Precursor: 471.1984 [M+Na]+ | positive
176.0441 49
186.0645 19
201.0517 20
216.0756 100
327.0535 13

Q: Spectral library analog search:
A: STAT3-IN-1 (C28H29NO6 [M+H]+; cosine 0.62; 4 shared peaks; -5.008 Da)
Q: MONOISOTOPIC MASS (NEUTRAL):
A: 448.2097
Q: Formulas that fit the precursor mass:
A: C20H36F4O2S2 (-0.2 ppm), C12H33ClN10O4S (-0.8 ppm), C24H32O8 (-1.2 ppm), C28H30ClFN2 (+2.3 ppm); 85 CHNOPSFCl formulas within 5 ppm
Q: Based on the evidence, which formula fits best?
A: C24H32O8
Q: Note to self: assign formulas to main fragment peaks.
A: 216.0756 C11H13NaO3+, 201.0517 C10H10NaO3+, 186.0645 C10H11NaO2+, 176.0441 C8H9NaO3+
Q: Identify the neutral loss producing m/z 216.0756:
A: C13H19O5
Q: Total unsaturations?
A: 9
Q: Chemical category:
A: Organooxygen compounds
Q: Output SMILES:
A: C=CCC12C=C(OC)C(=O)C(OC)(OC)C1C1C(C=CC)=CC2(OC)C(=O)C1(OC)OC
Q: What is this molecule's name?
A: Isoasatone A
Q: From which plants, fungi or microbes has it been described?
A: Asarum splendens, Asarum fauriei and others
Q: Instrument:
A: Orbitrap ID-X
Q: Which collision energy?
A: NCE 60
